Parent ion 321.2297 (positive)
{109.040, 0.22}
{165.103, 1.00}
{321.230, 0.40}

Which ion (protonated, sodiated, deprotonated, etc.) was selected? [M+H]+
Uncharged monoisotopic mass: 320.2212
Which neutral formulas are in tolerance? C15H33N2O3P (-1.4 ppm), C16H33ClN2O2 (-2.0 ppm), C17H28N4O2 (+3.7 ppm), C12H26F2N8 (-7.6 ppm), C22H28N2 (-8.8 ppm); 12 CHNOPSFCl formulas within 10 ppm
What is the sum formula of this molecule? C17H28N4O2
Annotation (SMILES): Cc1nn(C(C)(C)C)cc1C(=O)N1CCN(C)C2(CCOC2)C1
Compound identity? 9-(1-tert-butyl-3-methyl-1H-pyrazole-4-carbonyl)-6-methyl-2-oxa-6,9-diazaspiro[4.5]decane
Which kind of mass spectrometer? Bruker timsTOF Pro 2
CE: 20 eV
